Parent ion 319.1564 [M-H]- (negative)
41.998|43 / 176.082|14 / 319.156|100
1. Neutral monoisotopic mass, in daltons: 320.1637
2. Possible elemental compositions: C19H20N4O (-0.1 ppm), C19H28S2 (+1.4 ppm), C16H29FOS2 (-2.2 ppm), C16H21FN4O2 (-3.7 ppm); 15 CHNOPSFCl formulas within 5 ppm
3. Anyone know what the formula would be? C19H20N4O
4. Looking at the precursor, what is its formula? C19H19N4O-
5. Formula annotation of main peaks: 41.998 CNO-
6. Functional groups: amide, benzene ring, indole, pyrimidine
7. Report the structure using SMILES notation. O=C(NCCc1c[nH]c2ccccc12)c1ncnc2c1CCCC2
8. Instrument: Orbitrap ID-X, MSn scans merged into one pseudo-MS2
9. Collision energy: merged NCE 20/40/45/60
